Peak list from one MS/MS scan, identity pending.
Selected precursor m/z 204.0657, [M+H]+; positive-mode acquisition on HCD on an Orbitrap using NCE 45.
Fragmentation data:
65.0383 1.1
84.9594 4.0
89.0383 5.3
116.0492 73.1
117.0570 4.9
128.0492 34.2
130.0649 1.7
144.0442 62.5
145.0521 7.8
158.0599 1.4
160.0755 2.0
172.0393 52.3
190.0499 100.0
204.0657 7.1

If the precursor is [M+H]+, then M = 204.0657 - 1.0073 = 203.0584 Da.
Formula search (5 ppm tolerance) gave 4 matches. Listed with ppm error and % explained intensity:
C11H9NO3 +0.9 ppm, 99%
C9H11F2NS +2.0 ppm, 32%
C6H12F3NOS -3.7 ppm, 43%
C8H10FNO4 -4.7 ppm, 0%
m/z 116.0492 fits C8H6N+ from C11H9NO3 but has no sub-formula in C6H12F3NOS.
On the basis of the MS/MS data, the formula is C11H9NO3 (+0.9 ppm; 8 rings and double bonds).
Given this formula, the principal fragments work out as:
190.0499 C10H8NO3+, loss of CH2
172.0393 C10H6NO2+, loss of methanol (CH4O)
145.0521 C9H7NO+, loss of C2H3O2
144.0442 C9H6NO+, loss of C2H4O2
128.0492 C9H6N+, loss of C2H4O3
117.0570 C8H7N+, loss of C3H3O3
116.0492 C8H6N+, loss of C3H4O3
Fragment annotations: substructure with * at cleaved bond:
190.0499 *Oc1c(C(=O)O)cnc2ccccc12
172.0393 *c1c(C(=O)O)cnc2ccccc12
145.0521 *Oc1c(*)cnc2ccccc12
144.0442 *Oc1c(*)cnc2ccccc12
The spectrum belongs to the C11H9NO3 compound COc1c(C(=O)O)cnc2ccccc12.
